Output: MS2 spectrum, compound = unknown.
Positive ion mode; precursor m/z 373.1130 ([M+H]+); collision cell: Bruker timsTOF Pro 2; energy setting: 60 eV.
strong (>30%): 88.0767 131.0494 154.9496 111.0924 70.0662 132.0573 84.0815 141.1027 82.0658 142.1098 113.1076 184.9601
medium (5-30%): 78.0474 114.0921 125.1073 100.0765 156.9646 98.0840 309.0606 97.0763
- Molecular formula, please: C16H25BrN2O3
- Can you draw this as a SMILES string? CC1CN(CC(O)COc2cccc(Br)c2)CCN1CCO
- Name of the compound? 1-(3-bromophenoxy)-3-[4-(2-hydroxyethyl)-3-methylpiperazin-1-yl]propan-2-ol
